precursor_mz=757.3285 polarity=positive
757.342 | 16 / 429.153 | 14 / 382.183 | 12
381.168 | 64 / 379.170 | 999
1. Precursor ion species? [2M+H]+
2. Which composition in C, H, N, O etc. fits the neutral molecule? C19H26N2O4S
3. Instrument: Bruker timsTOF Pro 2
4. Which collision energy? 20 eV
5. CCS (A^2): 260.0
